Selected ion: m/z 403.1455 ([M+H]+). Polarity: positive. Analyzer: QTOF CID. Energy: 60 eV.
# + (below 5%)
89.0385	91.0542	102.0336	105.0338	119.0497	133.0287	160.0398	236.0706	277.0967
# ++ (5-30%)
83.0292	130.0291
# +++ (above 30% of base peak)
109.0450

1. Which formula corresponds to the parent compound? C24H19FN2O3
2. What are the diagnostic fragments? 109.0450 = fluorobenzyl, 91.0542 = benzyl/tropylium
3. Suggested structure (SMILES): CN(Cc1ccccc1F)C(=O)c1cccc(CN2C(=O)c3ccccc3C2=O)c1
4. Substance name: 3-[(1,3-dioxo-2,3-dihydro-1H-isoindol-2-yl)methyl]-N-[(2-fluorophenyl)methyl]-N-methylbenzamide
